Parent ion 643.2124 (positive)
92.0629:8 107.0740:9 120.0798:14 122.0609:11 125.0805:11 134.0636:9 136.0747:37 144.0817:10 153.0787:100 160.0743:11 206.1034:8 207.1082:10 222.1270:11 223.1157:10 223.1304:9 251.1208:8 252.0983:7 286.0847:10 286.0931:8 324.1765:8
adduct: [2M+H]+
formula: C16H19NO4S
fragments: 136.0747 C8H10NO+, 122.0609 C7H8NO+, 120.0798 C8H10N+, 107.0740 C7H9N+, 92.0629 C7H8+
smiles: CCc1cccc(S(=O)(=O)Nc2cc(CO)cc(CO)c2)c1
instrument: Bruker timsTOF Pro 2
collision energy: 60 eV
ccs: 244.0
